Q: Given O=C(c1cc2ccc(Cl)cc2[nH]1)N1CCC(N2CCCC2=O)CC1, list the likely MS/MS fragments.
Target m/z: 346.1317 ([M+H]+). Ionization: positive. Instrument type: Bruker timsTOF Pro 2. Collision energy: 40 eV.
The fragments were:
tall (>30%) | 178.006 [C9H5ClNO+]; 169.134 [C9H17N2O+]
medium (5-30%) | 150.011 [C8H5ClN+]; 152.108 [C9H14NO+]; 84.081 [C5H10N+]; 124.076 [C7H10NO+]; 195.114 [C10H15N2O2+]; 123.000; 167.082 [C8H11N2O2+]; 86.060 [C4H8NO+]
short (<5%) | 164.027
Ion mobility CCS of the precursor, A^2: 182.8
